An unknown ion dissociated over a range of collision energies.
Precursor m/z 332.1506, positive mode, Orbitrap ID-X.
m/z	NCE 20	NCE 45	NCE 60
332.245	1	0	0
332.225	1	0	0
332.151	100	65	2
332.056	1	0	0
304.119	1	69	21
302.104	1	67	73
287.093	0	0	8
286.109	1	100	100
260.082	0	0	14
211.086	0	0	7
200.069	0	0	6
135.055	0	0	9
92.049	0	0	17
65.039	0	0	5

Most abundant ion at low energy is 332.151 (C19H18N5O+); at high energy it is 286.109 (C17H12N5+).
ADDUCT	[M+H]+
FRAGMENTS	304.119 C17H14N5O+, 302.104 C17H12N5O+, 286.109 C17H12N5+, 92.049 C6H6N+
FORMULA	C19H17N5O
NAME	N-(2-ethoxyphenyl)-1-phenyl-1H-pyrazolo[3,4-d]pyrimidin-4-amine
SMILES	CCOc1ccccc1Nc1ncnc2c1cnn2-c1ccccc1
